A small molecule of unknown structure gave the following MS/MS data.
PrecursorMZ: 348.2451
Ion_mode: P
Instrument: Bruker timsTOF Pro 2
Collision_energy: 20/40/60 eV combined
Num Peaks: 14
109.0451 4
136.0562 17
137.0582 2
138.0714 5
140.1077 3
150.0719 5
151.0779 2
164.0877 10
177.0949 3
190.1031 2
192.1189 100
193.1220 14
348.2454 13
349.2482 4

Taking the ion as [M+H]+, the neutral mass is 348.2451 - 1.0073 = 347.2378 Da.
Of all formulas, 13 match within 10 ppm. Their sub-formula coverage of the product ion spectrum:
C20H30FN3O +1.5 ppm, 95%
C13H27F2N9 +6.0 ppm, 7%
C15H33N5O2S +6.7 ppm, 67%
C17H34FN3OS -8.2 ppm, 3%
Result: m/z 109.0451 explained (C7H6F+, C20H30FN3O); not explained (C15H33N5O2S).
Fragments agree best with C20H30FN3O, which has 7 rings plus double bonds and a +1.5 ppm error.
Annotated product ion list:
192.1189 C12H15FN+, loss of C8H16N2O
177.0949 C11H12FN+, loss of C9H19N2O
164.0877 C10H11FN+, loss of C10H20N2O
150.0719 C9H9FN+, loss of C11H22N2O
138.0714 C8H9FN+, loss of C12H22N2O
136.0562 C8H7FN+, loss of C12H24N2O
109.0451 C7H6F+, loss of C13H25N3O; fluorobenzyl
Which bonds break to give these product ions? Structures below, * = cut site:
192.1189 *C1CCCN(c2cc(C)ccc2F)C1
177.0949 *c1ccc(F)c(N2CCCC(*)C2)c1
109.0451 *c1cc(C)ccc1F
Hence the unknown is c1(N2CCCC(NC3CCC(NC(C)=O)CC3)C2)cc(C)ccc1F, corresponding to C20H30FN3O.
